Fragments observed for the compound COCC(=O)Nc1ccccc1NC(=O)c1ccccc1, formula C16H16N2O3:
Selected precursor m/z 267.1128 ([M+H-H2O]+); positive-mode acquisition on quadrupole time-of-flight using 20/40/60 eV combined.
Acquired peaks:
77.039 (56), 105.034 (100), 131.061 (5)
Ion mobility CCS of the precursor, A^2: 157.3
